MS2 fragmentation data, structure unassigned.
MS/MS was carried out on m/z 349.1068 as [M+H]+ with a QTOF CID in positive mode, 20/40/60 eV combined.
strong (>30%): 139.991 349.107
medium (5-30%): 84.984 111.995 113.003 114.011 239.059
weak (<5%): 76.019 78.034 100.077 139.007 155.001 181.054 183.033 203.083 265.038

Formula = C16H17ClN4O3
Name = (2R,3S)-4-(3-chloropyridine-4-carbonyl)-3-(3-cyclopropyl-1,2,4-oxadiazol-5-yl)-2-methylmorpholine
Smiles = n1oc(C2C(C)OCCN2C(=O)c2ccncc2Cl)nc1C1CC1
